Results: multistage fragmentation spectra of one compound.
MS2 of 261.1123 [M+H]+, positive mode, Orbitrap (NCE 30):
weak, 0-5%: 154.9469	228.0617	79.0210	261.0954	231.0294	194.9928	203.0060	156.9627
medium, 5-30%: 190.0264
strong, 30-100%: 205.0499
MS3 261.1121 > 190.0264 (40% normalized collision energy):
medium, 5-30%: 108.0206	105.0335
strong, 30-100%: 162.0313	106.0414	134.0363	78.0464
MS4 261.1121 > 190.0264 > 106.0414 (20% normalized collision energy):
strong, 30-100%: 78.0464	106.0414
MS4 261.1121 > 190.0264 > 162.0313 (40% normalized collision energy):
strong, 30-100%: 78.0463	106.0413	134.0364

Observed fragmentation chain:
C15H17O4+ -(C5H11)-> C10H6O4+ -(CO)-> C9H6O3+
Question: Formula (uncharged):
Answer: C15H16O4
Question: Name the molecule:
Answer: Cedrelopsin
Question: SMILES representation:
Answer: COc1cc2ccc(=O)oc2c(CC=C(C)C)c1O
Question: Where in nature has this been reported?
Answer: Clausena excavata, Cedrelopsis grevei
